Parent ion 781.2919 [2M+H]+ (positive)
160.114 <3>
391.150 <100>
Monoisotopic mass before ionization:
390.1416
Elemental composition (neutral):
C18H17F3N6O
Give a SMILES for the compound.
Cc1ccc(N2CCCC(Nc3cc(C(F)(F)F)nc4ncnn34)C2=O)cc1
Instrument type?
Bruker timsTOF Pro 2
Energy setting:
20/40/60 eV combined
Collision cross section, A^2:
288.7
